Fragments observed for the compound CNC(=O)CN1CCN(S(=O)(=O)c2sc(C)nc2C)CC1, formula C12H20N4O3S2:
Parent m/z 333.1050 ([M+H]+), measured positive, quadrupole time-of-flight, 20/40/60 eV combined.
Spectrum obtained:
HIGH (over 30%): 274.068 [C10H16N3O2S2+] 333.105 [C12H21N4O3S2+]. MID (5 to 30%): 97.077 [C5H9N2+] 99.092 [C5H11N2+] 126.038. LOW (up to 5%): 83.061 [C4H7N2+] 175.985 [C5H6NO2S2+].
Collision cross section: 178.4
